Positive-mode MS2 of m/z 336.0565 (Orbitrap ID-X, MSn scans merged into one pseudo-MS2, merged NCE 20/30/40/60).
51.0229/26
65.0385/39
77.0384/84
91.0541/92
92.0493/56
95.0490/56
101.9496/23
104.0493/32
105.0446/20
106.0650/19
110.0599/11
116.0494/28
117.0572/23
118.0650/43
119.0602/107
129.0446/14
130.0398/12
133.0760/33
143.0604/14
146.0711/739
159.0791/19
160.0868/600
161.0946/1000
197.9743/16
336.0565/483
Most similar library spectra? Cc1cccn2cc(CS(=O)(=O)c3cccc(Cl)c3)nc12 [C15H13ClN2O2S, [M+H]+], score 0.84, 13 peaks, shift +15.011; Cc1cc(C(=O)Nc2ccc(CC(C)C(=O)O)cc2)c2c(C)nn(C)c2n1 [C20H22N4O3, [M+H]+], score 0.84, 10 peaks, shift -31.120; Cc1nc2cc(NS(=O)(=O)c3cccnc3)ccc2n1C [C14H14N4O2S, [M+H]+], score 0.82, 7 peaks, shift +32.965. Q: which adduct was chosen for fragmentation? [M+H]+. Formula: C15H14ClN3O2S. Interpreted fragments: 161.0946 C9H11N3+; 160.0868 C9H10N3+; 146.0711 C8H8N3+; 133.0760 C8H9N2+; 77.0384 C6H5+. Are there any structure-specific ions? 77.0384 = phenyl. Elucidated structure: Cc1cc2nc(NS(=O)(=O)c3ccc(Cl)cc3)[nH]c2cc1C.
